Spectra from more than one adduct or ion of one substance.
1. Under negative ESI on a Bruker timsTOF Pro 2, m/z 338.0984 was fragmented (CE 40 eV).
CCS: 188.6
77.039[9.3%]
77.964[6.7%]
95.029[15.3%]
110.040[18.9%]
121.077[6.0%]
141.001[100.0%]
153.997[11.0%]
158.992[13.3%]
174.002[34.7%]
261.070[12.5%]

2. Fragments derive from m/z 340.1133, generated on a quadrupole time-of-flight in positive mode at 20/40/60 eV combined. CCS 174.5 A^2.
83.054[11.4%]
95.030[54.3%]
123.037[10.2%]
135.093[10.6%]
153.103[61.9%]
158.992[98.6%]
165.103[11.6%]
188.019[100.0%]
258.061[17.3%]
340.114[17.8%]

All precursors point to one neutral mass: 339.1057 from 338.0984 as [M-H]-, 339.1060 from 340.1133 as [M+H]+.
What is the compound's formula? C15H18FN3O3S
Can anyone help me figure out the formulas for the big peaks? from the [M-H]- precursor, 261.070 C13H13N2O2S-; 158.992 C6H4FO2S-; 153.997 C6H4NO2S-; 141.001 C6H5O2S-; 95.029 C6H4F-
Candidate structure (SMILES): Cn1cc(C2OCCC2CNS(=O)(=O)c2ccccc2F)cn1
Library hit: rac-2-fluoro-N-{[(2R,3S)-2-(1-methyl-1H-pyrazol-4-yl)oxolan-3-yl]methyl}benzene-1-sulfonamide
